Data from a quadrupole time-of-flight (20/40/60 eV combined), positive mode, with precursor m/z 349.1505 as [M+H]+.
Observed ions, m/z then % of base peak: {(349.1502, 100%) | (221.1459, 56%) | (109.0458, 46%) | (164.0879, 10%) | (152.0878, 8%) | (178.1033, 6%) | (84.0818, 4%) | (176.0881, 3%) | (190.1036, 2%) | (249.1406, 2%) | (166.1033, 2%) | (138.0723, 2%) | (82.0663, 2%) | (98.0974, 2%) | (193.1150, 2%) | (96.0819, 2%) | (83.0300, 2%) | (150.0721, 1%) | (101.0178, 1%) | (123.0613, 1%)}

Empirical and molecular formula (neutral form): C17H21FN4OS. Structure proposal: O=C(CN1CCCN(Cc2ccccc2F)CC1)Nc1nccs1.
